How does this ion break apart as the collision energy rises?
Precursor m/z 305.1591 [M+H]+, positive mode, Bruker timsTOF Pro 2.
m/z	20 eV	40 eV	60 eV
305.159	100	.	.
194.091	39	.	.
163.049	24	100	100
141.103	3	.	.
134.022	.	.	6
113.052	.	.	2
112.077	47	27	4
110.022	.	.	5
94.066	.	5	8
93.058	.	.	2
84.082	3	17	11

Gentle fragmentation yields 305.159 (C13H20F3N4O+) as the main ion, while stronger fragmentation makes 163.049 (C6H6F3N2+) the main ion.
1. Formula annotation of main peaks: 194.091 C7H11F3N3+, 163.049 C6H6F3N2+, 112.077 C6H10NO+, 84.082 C5H10N+
2. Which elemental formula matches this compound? C13H19F3N4O
3. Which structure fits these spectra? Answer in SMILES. c1(C(F)(F)F)nn(C)cc1CN(C)C(=O)C1CCNCC1
